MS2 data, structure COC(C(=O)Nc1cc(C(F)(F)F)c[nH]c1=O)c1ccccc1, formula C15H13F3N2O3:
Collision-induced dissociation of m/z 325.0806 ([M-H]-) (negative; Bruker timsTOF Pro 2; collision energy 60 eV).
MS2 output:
89.014[5] <C5HN2->;89.998[5] <C5NO->;117.010[3] <C6HN2O->;137.014[4];148.026[18] <C5H3F3N2->;157.022[100] <C6H3F2N2O->;176.021[7] <C6H3F3N2O->;177.029[32] <C6H4F3N2O->;183.001[5] <C7HF2N2O2->;203.007[4] <C7H2F3N2O2->
